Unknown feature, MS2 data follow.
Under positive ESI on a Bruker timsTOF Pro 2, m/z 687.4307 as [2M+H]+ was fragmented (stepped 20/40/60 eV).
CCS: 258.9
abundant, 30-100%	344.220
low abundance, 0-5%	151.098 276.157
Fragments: 344.220 C17H26N7O+; 151.098 C7H11N4+
Formula: C17H25N7O
Groups: amide, tertiary amine, pyrazole
Smiles: C1c2nnc(C)n2CC(C(=O)Nc2cnn(C3CCCC3)c2C)N1C
